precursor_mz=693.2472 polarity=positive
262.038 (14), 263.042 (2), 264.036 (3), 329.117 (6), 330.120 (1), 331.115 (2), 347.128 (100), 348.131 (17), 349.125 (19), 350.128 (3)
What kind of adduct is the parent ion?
[2M+H]+
Formula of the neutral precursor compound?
C17H19ClN4O2
Molecular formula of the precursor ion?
C34H39Cl2N8O4+
Ring/double-bond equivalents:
10
Functional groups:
amide; benzene ring; piperidine; pyrazole; aryl chloride
Propose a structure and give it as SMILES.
Cn1cc(Cl)c(NC(=O)c2cccc(C(=O)N3CCCCC3)c2)n1
MS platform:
Bruker timsTOF Pro 2
Energy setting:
40 eV
Collision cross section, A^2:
252.5
